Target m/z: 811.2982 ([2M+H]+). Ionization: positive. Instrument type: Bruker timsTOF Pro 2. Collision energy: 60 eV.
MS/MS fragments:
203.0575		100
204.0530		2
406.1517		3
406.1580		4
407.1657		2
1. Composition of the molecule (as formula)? C18H23N5O4S
2. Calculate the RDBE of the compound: 10
